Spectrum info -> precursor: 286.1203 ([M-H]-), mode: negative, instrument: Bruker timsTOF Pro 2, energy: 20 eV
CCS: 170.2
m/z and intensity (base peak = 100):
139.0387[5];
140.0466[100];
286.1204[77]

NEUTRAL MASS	287.1270
FORMULA	C15H17N3O3
FRAGMENTS	140.0466 C5H6N3O2-
SMILES	C(=O)(Nc1cc(C)on1)NC1(CO)Cc2ccccc2C1
